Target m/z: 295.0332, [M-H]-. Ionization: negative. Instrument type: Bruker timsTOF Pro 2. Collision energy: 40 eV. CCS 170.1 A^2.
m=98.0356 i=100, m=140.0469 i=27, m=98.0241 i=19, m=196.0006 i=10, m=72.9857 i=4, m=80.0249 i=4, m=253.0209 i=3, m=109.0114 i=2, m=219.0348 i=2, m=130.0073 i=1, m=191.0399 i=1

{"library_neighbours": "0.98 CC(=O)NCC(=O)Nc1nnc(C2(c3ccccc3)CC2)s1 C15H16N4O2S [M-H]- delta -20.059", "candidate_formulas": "C11H12N4O2S2 (+1.0 ppm), C21H9Cl (+4.0 ppm), C8H11ClF2N6S (-6.0 ppm), C13H13ClN2O2S (+6.2 ppm), C11H15ClFO4P (+8.2 ppm); 70 CHNOPSFCl formulas within 10 ppm", "formula": "C11H12N4O2S2", "fragments": "196.0006 C7H6N3S2-, 98.0241 C4H4NO2-", "smiles": "CC(=O)NCC(=O)Nc1nc(-c2sccc2C)ns1"}
